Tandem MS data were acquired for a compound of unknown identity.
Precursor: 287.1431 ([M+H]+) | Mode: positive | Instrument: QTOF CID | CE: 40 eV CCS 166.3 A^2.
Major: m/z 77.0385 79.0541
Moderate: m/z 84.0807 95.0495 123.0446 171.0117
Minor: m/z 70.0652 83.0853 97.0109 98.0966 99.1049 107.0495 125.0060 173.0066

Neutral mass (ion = [M+H]+): 287.1431 - 1.0073 = 286.1358 Da.
There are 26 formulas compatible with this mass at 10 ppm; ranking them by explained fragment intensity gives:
C13H22N2O3S +2.5 ppm, 99%
C11H19FN6S -6.2 ppm, 99%
C13H20ClFN4 -0.8 ppm, 98%
C11H16F2N6O +1.6 ppm, 98%
C14H15FN6 +5.6 ppm, 78%
Fragment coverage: C13H22N2O3S equals C11H19FN6S. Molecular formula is C13H22N2O3S (+2.5 ppm, RDBE 4).
Interpretation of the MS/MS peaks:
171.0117 C7H7O3S+, loss of C6H16N2
99.1049 C6H13N+, loss of C7H10NO3S
98.0966 C6H12N+, loss of C7H11NO3S
95.0495 C6H7O+, loss of C7H16N2O2S
84.0807 C5H10N+, loss of C8H13NO3S
79.0541 C6H7+, loss of C7H16N2O3S
77.0385 C6H5+, loss of C7H18N2O3S; phenyl
Bond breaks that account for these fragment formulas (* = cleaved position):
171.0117 *S(=O)(=O)c1ccccc1OC
99.1049 *CC(N)(CC)CC
98.0966 *CC(N)(CC)CC
95.0495 *Oc1ccccc1*
Pretty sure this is CCC(N)(CC)CNS(=O)(=O)c1ccccc1OC - formula checks out as C13H22N2O3S.
